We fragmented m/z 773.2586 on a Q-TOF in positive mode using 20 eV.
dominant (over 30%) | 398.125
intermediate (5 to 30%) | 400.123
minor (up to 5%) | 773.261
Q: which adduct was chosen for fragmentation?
[2M+Na]+
Composition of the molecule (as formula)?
C19H22ClN3O3
